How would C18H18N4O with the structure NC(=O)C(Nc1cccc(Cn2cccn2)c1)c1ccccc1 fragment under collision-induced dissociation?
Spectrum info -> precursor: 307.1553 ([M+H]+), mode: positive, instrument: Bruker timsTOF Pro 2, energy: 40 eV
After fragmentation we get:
**Large (30-100%)** 195.1046 [C14H13N+], 194.0969 [C14H12N+]
**Medium (5-30%)** 106.0658 [C7H8N+], 91.0545 [C7H7+], 193.0892 [C14H11N+]
**Small (0-5%)** 167.0848 [C13H11+]
